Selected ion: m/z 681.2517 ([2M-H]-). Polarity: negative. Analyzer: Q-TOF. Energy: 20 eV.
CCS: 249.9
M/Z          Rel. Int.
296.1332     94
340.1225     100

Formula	C16H23NO5S
Name	2-[3-({3-[(2-methylbutan-2-yl)oxy]azetidin-1-yl}sulfonyl)phenyl]acetic acid
Smiles	CCC(C)(C)OC1CN(S(=O)(=O)c2cccc(CC(=O)O)c2)C1
